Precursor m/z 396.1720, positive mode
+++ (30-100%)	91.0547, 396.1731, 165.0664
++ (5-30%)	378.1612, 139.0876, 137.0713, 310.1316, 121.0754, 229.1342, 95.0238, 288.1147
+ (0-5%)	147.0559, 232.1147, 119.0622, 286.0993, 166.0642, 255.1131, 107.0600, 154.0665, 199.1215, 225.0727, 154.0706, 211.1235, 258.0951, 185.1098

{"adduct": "[M+H]+", "formula": "C22H22FN3O3", "precursor_ion": "C22H23FN3O3+", "rdbe": "13", "smiles": "COc1ccc(NC(=O)C2CCOC2c2ccnn2Cc2ccccc2)cc1F", "instrument": "Bruker timsTOF Pro 2", "collision_energy": "20/40/60 eV combined", "ccs": "199.1"}
